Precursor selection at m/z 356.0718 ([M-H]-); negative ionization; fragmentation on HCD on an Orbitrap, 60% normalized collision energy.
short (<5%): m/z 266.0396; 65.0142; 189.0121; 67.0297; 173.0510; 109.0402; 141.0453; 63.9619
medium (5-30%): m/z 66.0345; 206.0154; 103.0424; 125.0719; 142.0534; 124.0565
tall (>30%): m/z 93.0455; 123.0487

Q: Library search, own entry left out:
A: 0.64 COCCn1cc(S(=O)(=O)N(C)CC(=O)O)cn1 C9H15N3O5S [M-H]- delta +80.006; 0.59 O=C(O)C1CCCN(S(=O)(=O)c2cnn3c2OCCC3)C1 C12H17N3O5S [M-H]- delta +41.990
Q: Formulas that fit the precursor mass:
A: C14H16FN3O5S (-1.1 ppm), C7H19ClF3N7S2 (+1.9 ppm), C8H19Cl2F2N5O4 (+2.4 ppm), C12H13ClF5N5 (+3.1 ppm), C9H19F4N3O3S2 (-3.7 ppm); 56 CHNOPSFCl formulas within 5 ppm
Q: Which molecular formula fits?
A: C14H16FN3O5S
Q: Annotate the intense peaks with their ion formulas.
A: 125.0719 C6H9N2O-, 124.0565 C7H7FN-, 103.0424 C7H5N-, 93.0455 C5H5N2-, 66.0345 C4H4N-
Q: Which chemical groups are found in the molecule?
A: carboxylic acid, methoxy, aniline nitrogen, sulfonamide, benzene ring, pyrazole, aryl fluoride
Q: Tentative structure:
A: COCCn1cc(S(=O)(=O)Nc2c(F)ccc(C)c2C(=O)O)cn1
